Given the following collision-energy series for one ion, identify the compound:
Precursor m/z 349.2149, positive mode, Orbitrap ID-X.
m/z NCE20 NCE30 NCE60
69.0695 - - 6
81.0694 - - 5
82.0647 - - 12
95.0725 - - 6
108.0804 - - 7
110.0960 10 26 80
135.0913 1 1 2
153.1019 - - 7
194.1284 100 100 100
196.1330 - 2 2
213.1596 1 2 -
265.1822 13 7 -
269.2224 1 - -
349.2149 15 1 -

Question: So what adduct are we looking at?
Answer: [M+H]+
Question: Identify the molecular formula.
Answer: C17H25FN6O
Question: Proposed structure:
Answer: CCc1ncnc(N(C)CC2CCN(Cc3noc(C)n3)CC2)c1F
